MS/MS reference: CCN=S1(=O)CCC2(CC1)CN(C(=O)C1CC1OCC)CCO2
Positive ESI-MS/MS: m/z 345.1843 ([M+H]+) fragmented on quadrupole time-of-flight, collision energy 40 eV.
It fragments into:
s (30-100%): 85.029; 112.076
m (5-30%): 85.065; 98.061; 108.081; 110.061; 126.092; 129.037; 138.092; 140.108; 150.092; 176.108; 178.087; 188.075; 224.129; 345.185
